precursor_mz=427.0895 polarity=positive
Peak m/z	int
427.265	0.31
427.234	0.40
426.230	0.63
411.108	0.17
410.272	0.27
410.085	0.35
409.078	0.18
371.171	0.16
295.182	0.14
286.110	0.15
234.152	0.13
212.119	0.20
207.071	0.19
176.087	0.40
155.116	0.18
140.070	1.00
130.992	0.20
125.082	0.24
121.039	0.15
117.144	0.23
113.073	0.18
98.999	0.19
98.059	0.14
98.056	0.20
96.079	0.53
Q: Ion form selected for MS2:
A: [M+H]+
Q: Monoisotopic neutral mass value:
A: 426.0816
Q: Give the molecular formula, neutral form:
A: C19H20ClFN2O4S
Q: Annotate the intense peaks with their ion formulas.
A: 410.085 C19H20ClFN2O3S+; 409.078 C19H19ClFN2O3S+; 176.087 C11H11FN+; 98.059 C5H8NO+; 96.079 C6H10N+
Q: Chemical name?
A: 3-chloro-5-({4-[(2-fluorophenyl)methyl]-4-hydroxypiperidin-1-yl}sulfonyl)benzamide
Q: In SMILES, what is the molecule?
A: NC(=O)c1cc(Cl)cc(S(=O)(=O)N2CCC(O)(Cc3ccccc3F)CC2)c1
Q: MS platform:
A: Bruker timsTOF Pro 2
Q: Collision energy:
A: stepped 20/40/60 eV
Q: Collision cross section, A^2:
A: 208.2
